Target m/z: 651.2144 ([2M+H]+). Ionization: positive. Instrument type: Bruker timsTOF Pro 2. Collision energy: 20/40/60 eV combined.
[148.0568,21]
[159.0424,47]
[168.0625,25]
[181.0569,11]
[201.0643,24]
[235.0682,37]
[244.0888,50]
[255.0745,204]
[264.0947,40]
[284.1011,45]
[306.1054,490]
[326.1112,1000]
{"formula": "C15H14F3N3O2", "smiles": "CC(=O)N1CC(c2nc(Cc3cccc(C(F)(F)F)c3)no2)C1", "name": "1-[3-(3-{[3-(trifluoromethyl)phenyl]methyl}-1,2,4-oxadiazol-5-yl)azetidin-1-yl]ethan-1-one"}
